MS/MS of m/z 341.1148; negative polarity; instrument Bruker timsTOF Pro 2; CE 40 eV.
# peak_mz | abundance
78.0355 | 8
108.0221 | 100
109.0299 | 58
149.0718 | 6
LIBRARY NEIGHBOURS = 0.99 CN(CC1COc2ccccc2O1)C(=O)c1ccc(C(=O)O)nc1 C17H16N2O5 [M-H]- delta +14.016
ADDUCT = [M-H]-
NEUTRAL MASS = 342.1216
FORMULA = C18H18N2O5
NAME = 5-{[(2,3-dihydro-1,4-benzodioxin-2-yl)methyl](ethyl)carbamoyl}pyridine-2-carboxylic acid
SMILES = CCN(CC1COc2ccccc2O1)C(=O)c1ccc(C(=O)O)nc1
